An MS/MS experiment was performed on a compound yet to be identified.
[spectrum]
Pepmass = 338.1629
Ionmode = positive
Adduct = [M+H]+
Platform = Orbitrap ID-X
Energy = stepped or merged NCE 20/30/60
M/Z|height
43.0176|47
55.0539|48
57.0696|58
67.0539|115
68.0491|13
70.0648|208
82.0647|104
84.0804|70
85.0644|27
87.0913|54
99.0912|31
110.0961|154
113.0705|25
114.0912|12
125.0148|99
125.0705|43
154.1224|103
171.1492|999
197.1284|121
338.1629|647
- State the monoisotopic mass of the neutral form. 337.1557
- Best-matching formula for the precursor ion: C17H25ClN3O2+
- Major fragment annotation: 197.1284 C10H17N2O2+, 171.1492 C9H19N2O+, 154.1224 C9H16NO+, 125.0148 C7H6Cl+, 110.0961 C7H12N+, 82.0647 C5H8N+, 70.0648 C4H8N+, 67.0539 C5H7+
- formula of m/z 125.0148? C7H6Cl+
- What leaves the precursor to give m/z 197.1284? C7H8ClN
- Peaks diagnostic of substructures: 125.0148 = chlorobenzyl; 70.0648 = pyrrolinium (proline/pyrrolidine immonium); 57.0696 = butyl cation
- Elemental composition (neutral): C17H24ClN3O2
- What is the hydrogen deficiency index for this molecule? 7
- Structural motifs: tertiary amine, urea, benzene ring, pyrrolidine, aryl chloride
- Suggested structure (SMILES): O=C(NCc1ccc(Cl)cc1)NC1CCN(C2CCOCC2)C1
